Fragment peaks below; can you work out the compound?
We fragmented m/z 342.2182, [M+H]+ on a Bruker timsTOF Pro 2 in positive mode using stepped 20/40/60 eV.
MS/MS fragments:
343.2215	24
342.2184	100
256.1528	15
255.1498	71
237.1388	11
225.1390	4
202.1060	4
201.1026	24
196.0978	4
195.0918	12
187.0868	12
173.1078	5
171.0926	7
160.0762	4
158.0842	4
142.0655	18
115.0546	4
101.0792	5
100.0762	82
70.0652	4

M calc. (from [M+H]+): 342.2182 - 1.0073 = 341.2109 Da
Mass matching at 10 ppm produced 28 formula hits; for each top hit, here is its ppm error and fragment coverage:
C11H29FN7O2P +1.4 ppm, 71%
C20H27N3O2 +1.7 ppm, 83%
C10H25F2N9O2 +2.9 ppm, 72%
C20H27N3O2 accounts for the largest share of fragment intensity and is selected (+1.7 ppm, RDBE 9).
So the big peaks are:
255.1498 C16H19N2O+, loss of morpholine (C4H9NO)
201.1026 C12H13N2O+, loss of C8H15NO
187.0868 C11H11N2O+, loss of C9H17NO
142.0655 C10H8N+, loss of C10H20N2O2
100.0762 C5H10NO+, loss of C15H18N2O; methylene-morpholinium
Annotation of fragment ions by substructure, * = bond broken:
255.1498 *CC1CCCN(c2nc3ccccc3cc2CO)C1
142.0655 *Cc1cc2ccccc2nc1*
100.0762 *CN1CCOCC1
Structure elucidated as OCc1cc2ccccc2nc1N1CCCC(CN2CCOCC2)C1; its formula is C20H27N3O2.
